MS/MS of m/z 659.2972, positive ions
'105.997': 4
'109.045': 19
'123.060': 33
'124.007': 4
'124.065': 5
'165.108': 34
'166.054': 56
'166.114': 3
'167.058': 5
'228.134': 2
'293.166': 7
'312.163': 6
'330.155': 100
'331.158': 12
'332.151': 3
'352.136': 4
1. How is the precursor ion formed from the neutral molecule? [2M+H]+
2. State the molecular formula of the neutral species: C16H24FNO3S
3. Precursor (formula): C32H49F2N2O6S2+
4. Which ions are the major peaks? 166.054 C5H12NO3S+, 165.108 C11H14F+, 109.045 C7H6F+
5. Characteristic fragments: 109.045 = fluorobenzyl
6. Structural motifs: amide; sulfone; benzene ring; aryl fluoride
7. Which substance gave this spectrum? N-[1-(3-fluorophenyl)-2,2-dimethylpropyl]-2-(propane-2-sulfonyl)acetamide
8. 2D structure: O=S(=O)(CC(=O)NC(c1cccc(F)c1)C(C)(C)C)C(C)C
9. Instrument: Bruker timsTOF Pro 2
10. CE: stepped 20/40/60 eV
11. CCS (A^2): 240.1
